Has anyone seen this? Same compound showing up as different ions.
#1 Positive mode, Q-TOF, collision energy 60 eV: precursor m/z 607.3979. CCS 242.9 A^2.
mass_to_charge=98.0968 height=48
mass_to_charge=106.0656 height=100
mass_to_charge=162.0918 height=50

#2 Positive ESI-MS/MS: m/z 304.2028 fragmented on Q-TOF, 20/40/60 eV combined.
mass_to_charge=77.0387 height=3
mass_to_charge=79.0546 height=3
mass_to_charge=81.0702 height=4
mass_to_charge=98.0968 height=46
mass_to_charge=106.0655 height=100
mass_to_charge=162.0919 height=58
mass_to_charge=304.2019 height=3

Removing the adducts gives 303.1953 from 607.3979 as [2M+H]+; 303.1955 from 304.2028 as [M+H]+.
Write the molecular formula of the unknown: C17H25N3O2
Determine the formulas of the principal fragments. from the [2M+H]+ precursor, 162.0918 C10H12NO+; 106.0656 C7H8N+; 98.0968 C6H12N+
What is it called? 4-{[(1-aminocyclohexyl)formamido]methyl}-N-ethylbenzamide
Translate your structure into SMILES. CCNC(=O)c1ccc(CNC(=O)C2(N)CCCCC2)cc1
